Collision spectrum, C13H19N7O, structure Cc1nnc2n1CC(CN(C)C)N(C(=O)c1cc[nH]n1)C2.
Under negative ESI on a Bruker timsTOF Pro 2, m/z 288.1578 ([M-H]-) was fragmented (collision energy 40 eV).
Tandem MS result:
strong (>30%): 193.1083 95.0485
medium (5-30%): 178.0851 148.0526 67.0303 194.1437 110.0351 148.0610
weak (<5%): 92.0256 189.0633 150.0637 178.0955 134.0381 136.0511
CCS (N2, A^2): 169.2
